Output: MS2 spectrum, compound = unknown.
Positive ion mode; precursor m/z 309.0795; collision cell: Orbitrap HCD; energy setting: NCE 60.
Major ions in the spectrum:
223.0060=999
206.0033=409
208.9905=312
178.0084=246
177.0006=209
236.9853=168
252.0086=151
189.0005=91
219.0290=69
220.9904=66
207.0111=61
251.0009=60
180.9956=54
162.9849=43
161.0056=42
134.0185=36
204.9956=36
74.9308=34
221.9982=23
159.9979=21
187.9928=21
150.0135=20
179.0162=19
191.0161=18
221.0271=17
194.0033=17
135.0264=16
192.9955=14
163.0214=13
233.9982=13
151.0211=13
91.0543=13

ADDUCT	[M+H]+
NEUTRAL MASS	308.0718
FORMULA	C15H16O5S
RDBE	8
SMILES	COc1ccc2cc(C(=O)OC(C)C)sc(=O)c2c1OC
